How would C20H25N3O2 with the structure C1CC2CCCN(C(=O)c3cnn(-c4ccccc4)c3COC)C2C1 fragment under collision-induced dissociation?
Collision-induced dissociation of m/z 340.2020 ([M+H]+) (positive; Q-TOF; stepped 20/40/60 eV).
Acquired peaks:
{123.105, 2} <C8H13N+>; {128.051, 4} <C9H6N+>; {130.066, 5}; {155.061, 3} <C10H7N2+>; {157.077, 5} <C10H9N2+>; {183.056, 19} <C11H7N2O+>; {185.072, 52} <C11H9N2O+>; {308.178, 100} <C19H22N3O+>; {340.203, 12} <C20H26N3O2+>
